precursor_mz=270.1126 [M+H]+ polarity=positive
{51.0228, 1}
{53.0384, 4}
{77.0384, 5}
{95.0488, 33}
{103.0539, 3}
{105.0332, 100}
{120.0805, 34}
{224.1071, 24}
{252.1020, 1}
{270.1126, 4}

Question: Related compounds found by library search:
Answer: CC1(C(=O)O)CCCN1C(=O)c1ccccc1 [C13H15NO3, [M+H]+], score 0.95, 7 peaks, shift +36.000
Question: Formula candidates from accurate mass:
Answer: C16H15NO3 (+0.5 ppm), C9H21ClN3O2P (-2.5 ppm), C13H16FNO4 (-3.8 ppm); 12 CHNOPSFCl formulas within 5 ppm
Question: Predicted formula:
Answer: C16H15NO3
Question: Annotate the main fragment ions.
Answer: 224.1071 C15H14NO+, 120.0805 C8H10N+, 105.0332 C7H5O+
Question: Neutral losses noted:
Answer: CH2O2 (formic acid (or H2O + CO)) to 224.1071
Question: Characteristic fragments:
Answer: 120.0805 = phenylalanine immonium; 105.0332 = benzoyl; 77.0384 = phenyl
Question: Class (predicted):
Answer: Organic acids and derivatives / Carboxylic acids and derivatives
Question: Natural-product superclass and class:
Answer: Amino acids and Peptides; Small peptides; Dipeptides
Question: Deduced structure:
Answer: O=C(NC(Cc1ccccc1)C(=O)O)c1ccccc1
Question: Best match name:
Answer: N-Benzoyl-l-phenylalanine
Question: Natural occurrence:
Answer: Penicillium brevicompactum
Question: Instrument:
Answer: Orbitrap ID-X
Question: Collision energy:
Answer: NCE 15/20/60 merged
